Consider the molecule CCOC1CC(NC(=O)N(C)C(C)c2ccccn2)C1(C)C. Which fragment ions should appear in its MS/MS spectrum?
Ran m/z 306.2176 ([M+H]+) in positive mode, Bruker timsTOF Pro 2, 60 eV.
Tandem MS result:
77.038 3% C6H5+
78.034 25% C5H4N+
79.055 3% C6H7+
80.050 9% C5H6N+
106.065 100% C7H8N+
